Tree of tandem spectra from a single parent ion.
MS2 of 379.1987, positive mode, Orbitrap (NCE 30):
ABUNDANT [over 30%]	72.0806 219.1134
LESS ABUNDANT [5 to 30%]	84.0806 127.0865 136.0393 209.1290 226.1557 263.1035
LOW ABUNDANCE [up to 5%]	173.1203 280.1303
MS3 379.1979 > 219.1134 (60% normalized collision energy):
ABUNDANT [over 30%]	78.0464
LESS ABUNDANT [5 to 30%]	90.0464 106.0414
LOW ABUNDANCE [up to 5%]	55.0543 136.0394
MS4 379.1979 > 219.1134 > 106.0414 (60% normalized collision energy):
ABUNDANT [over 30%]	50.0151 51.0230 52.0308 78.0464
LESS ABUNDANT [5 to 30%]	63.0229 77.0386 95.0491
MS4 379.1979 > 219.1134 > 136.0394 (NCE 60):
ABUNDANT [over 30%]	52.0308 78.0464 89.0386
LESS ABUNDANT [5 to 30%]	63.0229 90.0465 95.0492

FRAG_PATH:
C18H27N4O5+ -(C6H12N2O3)-> C12H15N2O2+ -(C5H9N2O)-> C7H6O+
C18H27N4O5+ -(C6H12N2O3)-> C12H15N2O2+ -(C5H9N)-> C7H6NO2+
Q: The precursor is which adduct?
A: [M+H]+
Q: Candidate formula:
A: C18H26N4O5
Q: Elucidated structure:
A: NC(CCCCNC(=O)OCc1ccc([N+](=O)[O-])cc1)C(=O)N1CCCC1
